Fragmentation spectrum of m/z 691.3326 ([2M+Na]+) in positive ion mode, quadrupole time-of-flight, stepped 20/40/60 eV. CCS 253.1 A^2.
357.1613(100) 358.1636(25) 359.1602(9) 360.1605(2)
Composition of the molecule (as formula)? C18H26N2O2S
Ring/double-bond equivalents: 7
